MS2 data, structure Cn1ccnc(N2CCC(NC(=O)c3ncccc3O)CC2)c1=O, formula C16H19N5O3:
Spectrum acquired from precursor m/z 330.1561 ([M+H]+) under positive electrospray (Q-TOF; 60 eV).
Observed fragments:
Dominant (30-100%): 111.056, 138.067, 164.082. Intermediate (5-30%): 80.050, 81.045, 83.061, 94.029, 95.061, 109.040, 110.072, 125.059, 126.066, 136.088, 150.066, 162.067. Minor (0-5%): 82.053, 82.066, 136.050, 148.050, 149.058.
